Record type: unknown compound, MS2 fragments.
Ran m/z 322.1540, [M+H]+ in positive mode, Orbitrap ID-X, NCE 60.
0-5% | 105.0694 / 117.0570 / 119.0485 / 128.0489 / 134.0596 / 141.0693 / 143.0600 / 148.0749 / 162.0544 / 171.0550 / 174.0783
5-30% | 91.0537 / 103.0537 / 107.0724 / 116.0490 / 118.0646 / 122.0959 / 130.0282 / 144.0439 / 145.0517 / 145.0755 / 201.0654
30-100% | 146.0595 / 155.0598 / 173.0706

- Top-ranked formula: C19H19N3O2
- Notes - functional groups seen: amide; benzene ring
- Structure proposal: Cc1ccc(NC(=O)Cc2nn(C)c(=O)c3ccccc23)c(C)c1
